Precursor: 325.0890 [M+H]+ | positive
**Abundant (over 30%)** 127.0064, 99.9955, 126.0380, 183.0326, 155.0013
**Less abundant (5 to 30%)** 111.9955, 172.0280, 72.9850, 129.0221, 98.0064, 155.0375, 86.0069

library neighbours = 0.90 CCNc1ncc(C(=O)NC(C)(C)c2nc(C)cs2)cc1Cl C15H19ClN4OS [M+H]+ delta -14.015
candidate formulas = C14H17ClN4OS (+1.7 ppm), C8H18F2N2O7S (+4.5 ppm), C9H17N4O7P (-5.4 ppm); 80 CHNOPSFCl formulas within 10 ppm
formula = C14H17ClN4OS
fragments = 183.0326 C8H8ClN2O+, 172.0280 C6H7ClN3O+, 155.0375 C7H8ClN2+, 155.0013 C6H4ClN2O+, 129.0221 C5H6ClN2+, 127.0064 C5H4ClN2+, 126.0380 C6H8NS+, 111.9955 C5H3ClN+
smiles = s1ccnc1C(C)(C)NC(=O)c1cnc(NCC)c(Cl)c1
instrument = Bruker timsTOF Pro 2
collision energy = 60 eV
ccs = 179.0
